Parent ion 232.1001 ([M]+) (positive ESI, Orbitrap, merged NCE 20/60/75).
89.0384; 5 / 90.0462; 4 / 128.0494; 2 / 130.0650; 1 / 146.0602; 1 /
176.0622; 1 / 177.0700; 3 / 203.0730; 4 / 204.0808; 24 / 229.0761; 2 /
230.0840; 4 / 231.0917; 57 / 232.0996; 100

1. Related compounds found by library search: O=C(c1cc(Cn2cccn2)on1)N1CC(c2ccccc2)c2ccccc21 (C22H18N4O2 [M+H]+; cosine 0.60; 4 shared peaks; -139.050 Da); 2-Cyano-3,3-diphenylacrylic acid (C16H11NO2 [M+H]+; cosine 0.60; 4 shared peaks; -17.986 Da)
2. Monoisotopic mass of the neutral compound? 232.1000
3. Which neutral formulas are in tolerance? C16H12N2 (+2.6 ppm), C8H13F5N2 (+3.3 ppm), C6H10F2N8 (+4.3 ppm); 5 CHNOPSFCl formulas within 5 ppm
4. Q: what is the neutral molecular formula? C16H12N2
5. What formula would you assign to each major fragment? 231.0917 C16H11N2+
6. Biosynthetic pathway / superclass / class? Alkaloids; Tryptophan alkaloids
7. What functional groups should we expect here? benzene ring, indole
8. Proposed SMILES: c1ccc2c(-c3c[nH]c4ccccc34)c[nH]c2c1
9. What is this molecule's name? 1H,1'H-3,3'-biindole
10. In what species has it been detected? Clonostachys rosea
